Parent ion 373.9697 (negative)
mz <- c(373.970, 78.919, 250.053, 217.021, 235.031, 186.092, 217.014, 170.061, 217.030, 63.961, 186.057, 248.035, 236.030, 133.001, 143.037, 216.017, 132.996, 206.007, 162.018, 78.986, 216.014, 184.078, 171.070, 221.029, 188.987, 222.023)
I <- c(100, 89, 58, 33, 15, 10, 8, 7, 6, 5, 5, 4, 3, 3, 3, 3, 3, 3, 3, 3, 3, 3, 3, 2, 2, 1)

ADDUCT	[M-H]-
FORMULA	C13H14BrNO5S
FRAGMENTS	250.053 C12H12NO3S-; 235.031 C11H9NO3S-; 217.021 C11H7NO2S-; 186.057 C11H8NO2-; 170.061 C11H8NO-; 78.919 Br-; 63.961 O2S-
SMILES	C1(C(=O)O)CCCN1C(=O)c1ccc(Br)c(S(C)(=O)=O)c1
INSTRUMENT	Bruker timsTOF Pro 2
COLLISION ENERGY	20/40/60 eV combined
CCS	170.1
